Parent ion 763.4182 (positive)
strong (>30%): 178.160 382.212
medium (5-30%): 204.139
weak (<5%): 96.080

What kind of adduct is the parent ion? [2M+H]+. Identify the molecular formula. C22H27N3O3. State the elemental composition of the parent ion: C44H55N6O6+. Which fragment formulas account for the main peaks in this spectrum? 382.212 C22H28N3O3+, 204.139 C13H18NO+, 178.160 C12H20N+. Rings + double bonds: 11. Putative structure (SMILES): Cc1cc(C(=O)Nc2ccc3c(c2)N(C)C(=O)CO3)c(C)n1C1CCCCC1. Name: 1-cyclohexyl-2,5-dimethyl-N-(4-methyl-3-oxo-3,4-dihydro-2H-1,4-benzoxazin-6-yl)-1H-pyrrole-3-carboxamide. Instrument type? Bruker timsTOF Pro 2. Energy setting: 20/40/60 eV combined. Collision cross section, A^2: 284.9.
